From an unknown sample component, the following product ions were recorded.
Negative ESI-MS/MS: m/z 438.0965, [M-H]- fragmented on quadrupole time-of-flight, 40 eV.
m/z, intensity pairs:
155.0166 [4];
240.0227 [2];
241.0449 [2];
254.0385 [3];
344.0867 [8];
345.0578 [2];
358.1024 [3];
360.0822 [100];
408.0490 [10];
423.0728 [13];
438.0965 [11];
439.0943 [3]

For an [M-H]- ion, the uncharged species has mass 438.0965 + 1.0073 = 439.1038 Da.
Tolerance 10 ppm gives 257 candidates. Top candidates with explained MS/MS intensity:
C19H14FN7O5 -0.6 ppm, 98%
C20H22ClNO8 +0.9 ppm, 98%
C22H21N3O3S2 +3.1 ppm, 98%
Peak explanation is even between C22H21N3O3S2 and C19H14FN7O5. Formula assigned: C22H21N3O3S2 (+3.1 ppm, RDBE 14).
Fragment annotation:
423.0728 C21H17N3O3S2-, loss of a methyl radical (CH3)
408.0490 C20H14N3O3S2-, loss of C2H6
344.0867 C20H14N3OS-, loss of C2H6O2S
155.0166 C7H7O2S-, loss of C15H13N3OS
Give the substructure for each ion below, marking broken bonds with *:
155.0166 *c1ccc(S(C)(=O)=O)cc1
Conclusion: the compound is COc1ccc(-c2csc3ncnc(NC(C)c4ccc(S(C)(=O)=O)cc4)c23)cc1, formula C22H21N3O3S2.
